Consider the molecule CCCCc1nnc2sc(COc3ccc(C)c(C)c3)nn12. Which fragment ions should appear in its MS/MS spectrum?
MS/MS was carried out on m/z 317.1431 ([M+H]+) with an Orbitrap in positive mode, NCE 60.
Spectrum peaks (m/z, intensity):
strong (>30%): 125.005 127.020
medium (5-30%): 154.031 [C5H6N4S+] 114.012 110.071 169.067 167.039 [C6H7N4S+] 140.028
